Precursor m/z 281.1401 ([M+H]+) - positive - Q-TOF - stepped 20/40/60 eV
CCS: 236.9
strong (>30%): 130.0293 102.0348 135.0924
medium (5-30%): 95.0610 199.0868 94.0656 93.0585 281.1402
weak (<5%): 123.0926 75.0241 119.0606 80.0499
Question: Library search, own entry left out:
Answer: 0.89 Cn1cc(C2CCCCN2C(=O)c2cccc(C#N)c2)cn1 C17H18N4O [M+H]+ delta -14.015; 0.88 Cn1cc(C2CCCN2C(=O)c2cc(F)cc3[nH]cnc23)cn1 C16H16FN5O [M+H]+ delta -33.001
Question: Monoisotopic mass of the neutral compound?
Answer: 280.1324
Question: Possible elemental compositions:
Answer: C16H16N4O (+1.5 ppm), C16H24S2 (+3.1 ppm), C9H13FN10 (+7.0 ppm), C10H21ClN4O3 (+9.3 ppm); 20 CHNOPSFCl formulas within 10 ppm
Question: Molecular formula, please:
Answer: C16H16N4O
Question: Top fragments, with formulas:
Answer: 135.0924 C8H11N2+, 130.0293 C8H4NO+, 102.0348 C7H4N+
Question: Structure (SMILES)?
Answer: Cn1cc(C2CCCN2C(=O)c2cccc(C#N)c2)cn1
Question: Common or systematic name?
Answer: 3-[2-(1-methyl-1H-pyrazol-4-yl)pyrrolidine-1-carbonyl]benzonitrile
